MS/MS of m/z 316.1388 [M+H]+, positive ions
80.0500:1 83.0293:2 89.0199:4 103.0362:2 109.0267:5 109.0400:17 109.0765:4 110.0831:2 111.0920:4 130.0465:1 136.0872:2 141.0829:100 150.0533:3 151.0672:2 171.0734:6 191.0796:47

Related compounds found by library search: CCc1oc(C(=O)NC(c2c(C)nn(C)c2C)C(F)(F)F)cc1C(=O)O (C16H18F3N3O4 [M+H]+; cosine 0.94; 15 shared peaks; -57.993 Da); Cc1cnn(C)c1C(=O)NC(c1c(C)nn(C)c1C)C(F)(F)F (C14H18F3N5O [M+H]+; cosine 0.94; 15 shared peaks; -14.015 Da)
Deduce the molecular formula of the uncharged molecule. C13H16F3N5O
Determine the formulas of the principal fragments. 191.0796 C8H10F3N2+, 111.0920 C6H11N2+, 109.0765 C6H9N2+, 109.0400 C5H5N2O+
What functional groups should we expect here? amide, pyrazole, trifluoromethyl
Give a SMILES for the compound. N(C(=O)c1cc(C)n[nH]1)C(c1c(C)nn(C)c1C)C(F)(F)F
Instrument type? Bruker timsTOF Pro 2
CE: 60 eV
Collision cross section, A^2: 170.5
